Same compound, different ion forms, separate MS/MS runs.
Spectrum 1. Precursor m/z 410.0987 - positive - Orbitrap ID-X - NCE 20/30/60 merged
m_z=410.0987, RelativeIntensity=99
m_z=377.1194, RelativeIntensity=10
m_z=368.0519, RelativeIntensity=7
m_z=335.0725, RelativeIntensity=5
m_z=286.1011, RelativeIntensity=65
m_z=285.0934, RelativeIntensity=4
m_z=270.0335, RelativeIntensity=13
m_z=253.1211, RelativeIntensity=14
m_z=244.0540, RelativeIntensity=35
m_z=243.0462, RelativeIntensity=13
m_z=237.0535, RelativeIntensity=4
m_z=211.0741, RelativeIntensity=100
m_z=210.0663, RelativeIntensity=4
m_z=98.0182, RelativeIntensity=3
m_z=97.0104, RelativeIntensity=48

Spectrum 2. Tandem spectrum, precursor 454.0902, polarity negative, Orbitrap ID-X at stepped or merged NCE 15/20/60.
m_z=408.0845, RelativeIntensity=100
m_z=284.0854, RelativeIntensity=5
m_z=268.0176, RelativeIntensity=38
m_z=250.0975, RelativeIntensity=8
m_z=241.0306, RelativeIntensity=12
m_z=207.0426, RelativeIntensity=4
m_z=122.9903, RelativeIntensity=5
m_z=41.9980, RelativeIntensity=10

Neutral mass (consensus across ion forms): 409.0914 from 410.0987 as [M+H]+; 409.0920 from 454.0902 as [M+HCOO]-
formula	C21H19N3O2S2
fragments	from the [M+HCOO]- precursor, 408.0845 C21H18N3O2S2-; 284.0854 C15H14N3OS-; 268.0176 C13H6N3O2S-; 250.0975 C15H12N3O-; 41.9980 CNO-
smiles	c1c(NC(=O)Cc2ccsc2)ccc2c1Sc1ncccc1C(=O)N2C(C)C
